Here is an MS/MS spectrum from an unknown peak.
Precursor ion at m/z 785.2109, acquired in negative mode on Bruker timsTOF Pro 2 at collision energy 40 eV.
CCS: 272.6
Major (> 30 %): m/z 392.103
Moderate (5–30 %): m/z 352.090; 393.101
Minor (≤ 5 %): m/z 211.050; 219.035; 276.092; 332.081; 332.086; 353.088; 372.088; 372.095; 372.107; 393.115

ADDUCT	[2M-H]-
FORMULA	C19H15F4N3O2
SMILES	Cc1ccc(-n2[nH]c(C(=O)NC(c3ccc(F)cc3)C(F)(F)F)cc2=O)cc1
